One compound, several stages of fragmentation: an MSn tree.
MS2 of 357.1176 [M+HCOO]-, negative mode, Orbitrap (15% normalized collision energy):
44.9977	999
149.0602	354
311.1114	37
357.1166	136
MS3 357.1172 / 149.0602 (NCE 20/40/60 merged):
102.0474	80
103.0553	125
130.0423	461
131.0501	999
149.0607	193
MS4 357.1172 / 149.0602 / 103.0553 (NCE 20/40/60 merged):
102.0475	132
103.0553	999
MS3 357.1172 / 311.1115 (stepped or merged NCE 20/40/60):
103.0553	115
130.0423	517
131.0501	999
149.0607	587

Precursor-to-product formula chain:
C16H21O9-, minus C7H12O7 gives C9H9O2-, minus CH2O2 gives C8H7-
C16H21O9-, minus CH2O2 gives C15H19O7-
Give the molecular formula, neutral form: C15H20O7
Inferred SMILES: OCC=Cc1ccc(OC2OC(CO)C(O)C(O)C2O)cc1
Any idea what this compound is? p-Coumaryl alcohol 4-O-glucoside
